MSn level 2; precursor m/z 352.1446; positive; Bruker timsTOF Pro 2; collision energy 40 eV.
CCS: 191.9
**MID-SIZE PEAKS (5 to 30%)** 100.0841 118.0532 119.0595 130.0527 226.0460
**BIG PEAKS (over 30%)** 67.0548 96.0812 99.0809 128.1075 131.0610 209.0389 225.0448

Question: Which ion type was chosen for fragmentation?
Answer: [M+H]+
Question: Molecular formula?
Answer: C15H21N5O3S
Question: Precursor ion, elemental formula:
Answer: C15H22N5O3S+
Question: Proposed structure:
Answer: COCC(NCc1nnnn1-c1ccc(S(C)(=O)=O)cc1)C1CC1
